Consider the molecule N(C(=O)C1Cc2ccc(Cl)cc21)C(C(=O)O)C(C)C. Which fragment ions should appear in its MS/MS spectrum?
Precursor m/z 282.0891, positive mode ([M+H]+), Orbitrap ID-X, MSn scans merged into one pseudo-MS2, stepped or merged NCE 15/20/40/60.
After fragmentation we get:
m/z	Intensity %	label
55.054	19	C4H7+
72.081	58	C4H10N+
75.023	30	C6H3+
102.046	41	C8H6+
118.086	14	C5H12NO2+
137.015	100	C8H6Cl+
165.010	21	C9H6ClO+
180.984	14
236.084	91	C13H15ClNO+
